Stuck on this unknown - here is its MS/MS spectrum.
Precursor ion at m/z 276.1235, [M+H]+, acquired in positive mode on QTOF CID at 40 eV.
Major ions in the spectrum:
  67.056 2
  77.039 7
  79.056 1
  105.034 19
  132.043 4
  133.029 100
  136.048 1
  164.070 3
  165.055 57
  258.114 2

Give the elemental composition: C15H17NO4. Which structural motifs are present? carboxylic acid, amide, methoxy, benzene ring. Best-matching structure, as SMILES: COc1ccc(CNC(=O)C2CC=CC2)cc1C(=O)O.
